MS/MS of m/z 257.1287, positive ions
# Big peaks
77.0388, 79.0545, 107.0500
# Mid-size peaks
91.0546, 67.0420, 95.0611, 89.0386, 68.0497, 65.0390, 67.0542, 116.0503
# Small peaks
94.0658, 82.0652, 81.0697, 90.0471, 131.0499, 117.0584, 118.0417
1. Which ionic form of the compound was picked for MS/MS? [M+H-H2O]+
2. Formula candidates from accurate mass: C15H18N2O3 (+0.9 ppm), C12H19FN2O4 (-3.3 ppm), C11H22F3O2P (+3.8 ppm); 19 CHNOPSFCl formulas within 10 ppm
3. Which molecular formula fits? C15H18N2O3
4. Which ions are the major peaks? 107.0500 C7H7O+; 79.0545 C6H7+; 77.0388 C6H5+
5. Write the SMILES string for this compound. OCc1ccccc1OCc1nc(C2CCCC2)no1
6. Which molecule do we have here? {2-[(3-cyclopentyl-1,2,4-oxadiazol-5-yl)methoxy]phenyl}methanol
7. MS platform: Bruker timsTOF Pro 2
8. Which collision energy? 60 eV
9. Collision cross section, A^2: 155.8
